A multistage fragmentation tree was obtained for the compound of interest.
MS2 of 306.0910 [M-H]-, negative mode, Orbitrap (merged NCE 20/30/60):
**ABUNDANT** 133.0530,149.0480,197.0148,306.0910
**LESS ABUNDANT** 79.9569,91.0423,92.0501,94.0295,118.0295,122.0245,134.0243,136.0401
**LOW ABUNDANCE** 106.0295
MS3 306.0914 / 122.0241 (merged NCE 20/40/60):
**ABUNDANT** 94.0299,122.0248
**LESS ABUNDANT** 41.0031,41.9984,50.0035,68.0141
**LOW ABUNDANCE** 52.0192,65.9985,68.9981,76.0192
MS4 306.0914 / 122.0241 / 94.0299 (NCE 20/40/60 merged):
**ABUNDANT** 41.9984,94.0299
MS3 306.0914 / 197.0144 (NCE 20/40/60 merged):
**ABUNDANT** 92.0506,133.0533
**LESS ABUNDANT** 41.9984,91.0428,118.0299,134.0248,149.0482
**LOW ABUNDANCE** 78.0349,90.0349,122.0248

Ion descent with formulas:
C14H16N3O3S-, minus C6H9N2 gives C8H7NO3S-
- Predicted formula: C14H17N3O3S
- 2D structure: CCc1nc(C)cn1S(=O)(=O)c1ccc(NC(C)=O)cc1
